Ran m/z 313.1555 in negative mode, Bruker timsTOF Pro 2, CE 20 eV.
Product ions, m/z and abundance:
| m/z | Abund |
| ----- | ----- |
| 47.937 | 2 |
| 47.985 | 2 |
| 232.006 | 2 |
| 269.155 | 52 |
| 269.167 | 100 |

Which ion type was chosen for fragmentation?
[M-H]-
State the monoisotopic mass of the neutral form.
314.1630
Ion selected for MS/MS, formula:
C18H21N2O3-
Major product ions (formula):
269.167 C17H21N2O-
m/z 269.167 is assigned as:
C17H21N2O-
Which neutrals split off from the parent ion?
CO2 (carbon dioxide) to 269.167
Which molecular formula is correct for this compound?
C18H22N2O3
What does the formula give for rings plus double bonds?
9
Which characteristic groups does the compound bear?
carboxylic acid; tertiary amine; aniline nitrogen; benzene ring; piperazine; furan
What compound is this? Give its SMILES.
Cc1cc(CN2CCN(c3ccccc3)C(C)C2)oc1C(=O)O
